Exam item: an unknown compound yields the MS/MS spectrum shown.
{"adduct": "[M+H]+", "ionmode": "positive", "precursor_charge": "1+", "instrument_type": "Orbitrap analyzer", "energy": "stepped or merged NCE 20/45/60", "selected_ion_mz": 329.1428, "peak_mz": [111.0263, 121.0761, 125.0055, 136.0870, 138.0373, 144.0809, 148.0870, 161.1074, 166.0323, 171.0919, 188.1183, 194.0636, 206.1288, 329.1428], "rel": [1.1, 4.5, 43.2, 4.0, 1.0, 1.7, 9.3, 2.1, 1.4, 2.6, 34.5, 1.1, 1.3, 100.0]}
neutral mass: 328.1358
precursor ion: C17H21N4OS+
fragments: 188.1183 C11H14N3+, 148.0870 C8H10N3+, 125.0055 C6H5OS+
formula: C17H20N4OS
rdbe: 10
groups: amide; aniline nitrogen; pyrrolidine; thiophene; pyrimidine
smiles: c1nc2c(c(N3CCC(NC(=O)c4ccc(C)s4)C3)n1)CCC2
name: N-(1-{5H,6H,7H-CYCLOPENTA[D]PYRIMIDIN-4-YL}PYRROLIDIN-3-YL)-5-METHYLTHIOPHENE-2-CARBOXAMIDE
